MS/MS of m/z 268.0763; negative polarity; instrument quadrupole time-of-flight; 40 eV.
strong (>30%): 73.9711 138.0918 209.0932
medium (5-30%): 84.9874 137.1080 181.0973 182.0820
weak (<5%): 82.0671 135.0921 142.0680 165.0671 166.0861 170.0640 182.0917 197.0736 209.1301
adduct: [M-H]-
precursor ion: C11H14N3O3S-
fragments: 182.0820 C9H12NO3-; 138.0918 C8H12NO-; 84.9874 C2HN2S-; 82.0671 C5H8N-
formula: C11H15N3O3S
rdbe: 6
groups: carboxylic acid, amide, piperidine
smiles: O=C(O)CCC1CCCN(C(=O)c2cnsn2)C1
